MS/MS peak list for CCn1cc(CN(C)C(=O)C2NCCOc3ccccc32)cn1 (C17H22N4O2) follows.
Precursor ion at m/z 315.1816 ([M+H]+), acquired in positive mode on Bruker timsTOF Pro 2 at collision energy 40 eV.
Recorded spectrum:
81.0460   367 [C4H5N2+]
109.0769   1000 [C6H9N2+]
148.0766   463 [C9H10NO+]
